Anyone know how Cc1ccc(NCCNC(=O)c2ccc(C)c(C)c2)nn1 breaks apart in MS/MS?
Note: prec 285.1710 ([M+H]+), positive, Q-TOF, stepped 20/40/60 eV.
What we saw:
77.040	118
79.055	124
103.055	116
105.071	566
110.072	76
133.066	999
136.088	247
176.108	721
267.161	316
285.171	773
Collision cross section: 173.8
